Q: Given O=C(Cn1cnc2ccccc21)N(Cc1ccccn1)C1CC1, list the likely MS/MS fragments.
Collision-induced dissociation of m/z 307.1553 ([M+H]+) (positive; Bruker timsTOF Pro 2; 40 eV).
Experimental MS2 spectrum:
High at m/z 92.0502 [C6H6N+] 131.0608 [C8H7N2+] 159.0558 [C9H7N2O+] 189.1028 [C11H13N2O+].
Mid at m/z 119.0612 [C7H7N2+] 147.0922 [C9H11N2+] 149.1078 [C9H13N2+].
CCS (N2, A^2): 173.8
